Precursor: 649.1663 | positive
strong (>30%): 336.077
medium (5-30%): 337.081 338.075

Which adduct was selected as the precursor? [2M+Na]+. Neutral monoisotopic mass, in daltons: 313.0881. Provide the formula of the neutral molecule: C15H17ClFNO3. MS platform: Bruker timsTOF Pro 2. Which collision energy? 40 eV. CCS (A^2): 237.0.
